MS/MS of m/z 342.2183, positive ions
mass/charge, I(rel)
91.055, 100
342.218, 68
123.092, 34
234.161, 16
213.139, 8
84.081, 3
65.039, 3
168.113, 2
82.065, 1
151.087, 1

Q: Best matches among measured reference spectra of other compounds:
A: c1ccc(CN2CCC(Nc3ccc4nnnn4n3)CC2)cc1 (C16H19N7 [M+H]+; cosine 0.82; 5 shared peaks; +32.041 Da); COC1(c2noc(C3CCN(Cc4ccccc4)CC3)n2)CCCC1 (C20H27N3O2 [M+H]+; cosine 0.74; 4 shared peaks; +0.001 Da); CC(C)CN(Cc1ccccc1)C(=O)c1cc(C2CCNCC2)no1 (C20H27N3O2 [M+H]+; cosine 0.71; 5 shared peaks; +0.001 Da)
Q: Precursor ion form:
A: [M+H]+
Q: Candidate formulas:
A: C20H27N3O2 (+2.0 ppm), C19H32ClNO2 (-3.3 ppm), C25H27N (-9.7 ppm); 30 CHNOPSFCl formulas within 10 ppm
Q: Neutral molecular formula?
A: C20H27N3O2
Q: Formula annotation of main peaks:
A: 234.161 C13H20N3O+; 123.092 C7H11N2+; 91.055 C7H7+
Q: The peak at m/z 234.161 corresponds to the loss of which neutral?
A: C7H8O
Q: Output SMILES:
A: C(=O)(NC1CCCC1OCc1ccccc1)C(C)c1c(C)n[nH]c1C
Q: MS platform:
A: Bruker timsTOF Pro 2
Q: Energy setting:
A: 20/40/60 eV combined
Q: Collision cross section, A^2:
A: 177.8
